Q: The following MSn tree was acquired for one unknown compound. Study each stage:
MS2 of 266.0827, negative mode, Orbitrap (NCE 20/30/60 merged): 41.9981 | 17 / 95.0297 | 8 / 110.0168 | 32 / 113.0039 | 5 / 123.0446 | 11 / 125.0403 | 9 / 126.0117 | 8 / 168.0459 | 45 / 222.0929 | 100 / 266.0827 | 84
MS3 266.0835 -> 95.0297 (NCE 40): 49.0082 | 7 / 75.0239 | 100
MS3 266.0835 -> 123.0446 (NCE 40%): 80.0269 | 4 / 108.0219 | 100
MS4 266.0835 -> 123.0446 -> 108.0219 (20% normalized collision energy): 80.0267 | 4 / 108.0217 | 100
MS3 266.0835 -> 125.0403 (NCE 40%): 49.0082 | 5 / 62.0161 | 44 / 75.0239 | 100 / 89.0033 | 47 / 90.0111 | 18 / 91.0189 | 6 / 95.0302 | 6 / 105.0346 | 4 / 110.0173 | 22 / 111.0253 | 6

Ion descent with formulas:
C13H13FNO4- -(C7H9NO4)-> C6H4F-
C13H13FNO4- -(C6H7NO3)-> C7H6FO-
Ionized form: [M-H]-. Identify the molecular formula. C13H14FNO4. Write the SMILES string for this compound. COc1cc(C(=O)N2CCC(C(=O)O)C2)ccc1F.
